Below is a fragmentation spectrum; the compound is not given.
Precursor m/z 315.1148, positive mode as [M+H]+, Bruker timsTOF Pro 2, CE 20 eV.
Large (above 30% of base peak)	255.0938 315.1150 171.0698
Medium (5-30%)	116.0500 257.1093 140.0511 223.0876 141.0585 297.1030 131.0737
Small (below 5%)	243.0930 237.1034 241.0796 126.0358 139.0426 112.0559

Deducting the [M+H]+ adduct from the precursor gives 315.1148 - 1.0073 = 314.1075 Da.
formula_candidates=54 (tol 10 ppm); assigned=C17H15FN2O3; error=+2.7 ppm; rdbe=11
Fragment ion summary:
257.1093 C15H14FN2O+, loss of C2H2O2
255.0938 C15H12FN2O+, loss of C2H4O2
171.0698 C8H10FNO2+, loss of C9H6NO
140.0511 C7H7FNO+, loss of C10H9NO2
116.0500 C8H6N+, loss of C9H10FNO3
Bond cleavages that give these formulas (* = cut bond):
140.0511 *COc1ccc(N*)cc1F
116.0500 *Cc1cccc(C#N)c1
Assigned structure COCC(=O)Nc1ccc(OCc2cccc(C#N)c2)c(F)c1; molecular formula C17H15FN2O3.
